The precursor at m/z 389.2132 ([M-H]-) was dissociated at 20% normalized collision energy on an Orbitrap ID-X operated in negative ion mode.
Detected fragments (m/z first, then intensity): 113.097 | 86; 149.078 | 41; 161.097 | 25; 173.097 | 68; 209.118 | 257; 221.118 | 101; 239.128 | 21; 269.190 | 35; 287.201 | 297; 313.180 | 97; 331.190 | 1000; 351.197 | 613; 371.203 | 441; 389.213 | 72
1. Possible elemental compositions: C15H33ClF2N4O3 (-1.1 ppm), C18H34F4O2S (-2.8 ppm), C20H32F2O5 (-3.3 ppm), C16H28F2N6O3 (+3.5 ppm); 28 CHNOPSFCl formulas within 5 ppm
2. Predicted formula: C20H32F2O5
3. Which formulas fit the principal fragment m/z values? 371.203 C20H29F2O4-; 351.197 C20H28FO4-; 331.190 C20H27O4-; 221.118 C13H17O3-; 209.118 C12H17O3-
4. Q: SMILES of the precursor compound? CCCCC(F)(F)C(=O)CCC1C(O)CC(=O)C1CCCCCCC(=O)O
5. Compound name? Prostan-1-oic acid, 16,16-difluoro-11-hydroxy-9,15-dioxo-, (11alpha)-
